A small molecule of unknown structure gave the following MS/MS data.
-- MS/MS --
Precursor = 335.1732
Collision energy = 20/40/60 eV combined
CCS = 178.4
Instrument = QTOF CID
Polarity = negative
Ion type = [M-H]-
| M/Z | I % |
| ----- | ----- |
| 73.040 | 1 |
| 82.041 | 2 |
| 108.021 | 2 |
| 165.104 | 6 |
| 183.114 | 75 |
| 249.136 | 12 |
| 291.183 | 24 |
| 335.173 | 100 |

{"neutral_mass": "336.1798", "precursor_ion": "C16H23N4O4-", "fragments": "291.183 C15H23N4O2-, 249.136 C12H17N4O2-, 183.114 C9H15N2O2-", "neutral_losses": "CO2 (carbon dioxide) to 291.183", "formula": "C16H24N4O4", "rdbe": "7", "groups": "carboxylic acid; amide; lactam; pyrazole", "smiles": "CC(C)(C(=O)O)n1ccc(NC(=O)CN2CCCCCCC2=O)n1", "name": "2-methyl-2-{3-[2-(2-oxoazocan-1-yl)acetamido]-1H-pyrazol-1-yl}propanoic acid"}
